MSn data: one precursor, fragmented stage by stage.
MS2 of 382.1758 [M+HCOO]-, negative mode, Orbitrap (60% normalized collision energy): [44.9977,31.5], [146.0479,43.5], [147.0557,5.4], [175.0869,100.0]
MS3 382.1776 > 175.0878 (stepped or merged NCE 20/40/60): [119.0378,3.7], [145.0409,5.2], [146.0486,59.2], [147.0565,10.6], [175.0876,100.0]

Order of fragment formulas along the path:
C21H24N3O4- -(C11H13NO3)-> C10H11N2O-
Formula: C20H23N3O2
Smiles: CCN1C(=O)Cc2cc(NC(=O)NCCCc3ccccc3)ccc21
